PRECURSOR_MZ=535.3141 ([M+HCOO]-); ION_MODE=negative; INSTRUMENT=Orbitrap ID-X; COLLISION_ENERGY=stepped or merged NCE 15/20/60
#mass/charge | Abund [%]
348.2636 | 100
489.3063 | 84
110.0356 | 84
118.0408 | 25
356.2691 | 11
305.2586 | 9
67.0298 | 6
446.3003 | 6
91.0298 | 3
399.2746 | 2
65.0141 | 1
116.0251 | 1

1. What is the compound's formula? C26H42N4O5
2. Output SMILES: CCCCCCCCCCCCCCCC(=O)Nc1ccn(C2OC(CO)C(O)C2C#N)c(=O)n1
3. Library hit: Sapacitabine
